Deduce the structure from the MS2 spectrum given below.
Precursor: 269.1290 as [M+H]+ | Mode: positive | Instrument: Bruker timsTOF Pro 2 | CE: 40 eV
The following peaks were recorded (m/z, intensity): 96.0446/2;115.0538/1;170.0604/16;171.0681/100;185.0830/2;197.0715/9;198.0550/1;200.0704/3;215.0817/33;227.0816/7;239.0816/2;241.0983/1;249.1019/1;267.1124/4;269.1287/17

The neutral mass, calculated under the [M+H]+ assumption, is 269.1290 - 1.0073 = 268.1217 Da.
19 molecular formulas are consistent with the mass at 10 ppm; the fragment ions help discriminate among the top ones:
C16H16N2O2 +2.0 ppm, 99%
C8H20N4O4S +4.5 ppm, 98%
C11H17ClN6 +5.2 ppm, 96%
C9H13FN8O +7.8 ppm, 73%
Chosen: C16H16N2O2. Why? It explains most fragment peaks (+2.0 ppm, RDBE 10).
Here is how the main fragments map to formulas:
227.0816 C13H11N2O2+, loss of C3H6
215.0817 C12H11N2O2+, loss of C4H6
197.0715 C12H9N2O+, loss of C4H8O
171.0681 C11H9NO+, loss of C5H8NO
170.0604 C11H8NO+, loss of C5H9NO
Substructure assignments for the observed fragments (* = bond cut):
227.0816 *CNC(=O)c1cccc(Oc2ccncc2)c1
215.0817 *NC(=O)c1cccc(Oc2ccncc2)c1
171.0681 *c1cccc(Oc2ccncc2)c1
170.0604 *c1cccc(Oc2ccncc2)c1
Confirmed: O=C(NCC1CC1)c1cccc(Oc2ccncc2)c1 (C16H16N2O2).
